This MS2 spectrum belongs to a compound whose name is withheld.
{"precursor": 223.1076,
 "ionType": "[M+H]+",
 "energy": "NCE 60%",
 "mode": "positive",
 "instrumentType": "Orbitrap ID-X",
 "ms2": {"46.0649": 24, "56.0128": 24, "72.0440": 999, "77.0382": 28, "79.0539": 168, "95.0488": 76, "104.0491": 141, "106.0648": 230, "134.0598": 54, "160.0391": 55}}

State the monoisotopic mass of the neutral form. 222.1004
What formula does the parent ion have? C11H15N2O3+
Write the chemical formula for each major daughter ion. 106.0648 C7H8N+, 79.0539 C6H7+, 72.0440 C3H6NO+
What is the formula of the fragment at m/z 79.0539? C6H7+
The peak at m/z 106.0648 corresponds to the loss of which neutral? C4H7NO3
Which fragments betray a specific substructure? 77.0382 = phenyl
Molecular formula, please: C11H14N2O3
How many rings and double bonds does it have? 6
What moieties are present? carboxylic acid, urea, benzene ring
Structure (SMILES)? Cc1ccc(NC(=O)N(C)C)c(C(=O)O)c1
